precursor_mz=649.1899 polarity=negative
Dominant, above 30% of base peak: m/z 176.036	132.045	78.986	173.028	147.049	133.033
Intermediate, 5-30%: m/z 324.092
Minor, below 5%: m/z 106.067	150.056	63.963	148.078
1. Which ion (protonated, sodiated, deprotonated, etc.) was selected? [2M-H]-
2. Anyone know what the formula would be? C15H19NO5S
3. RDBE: 7
4. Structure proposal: Cc1ccc(NC(=O)CS(=O)(=O)C2CCCC2)cc1C(=O)O
5. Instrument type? Bruker timsTOF Pro 2
6. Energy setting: 60 eV
7. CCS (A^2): 242.3
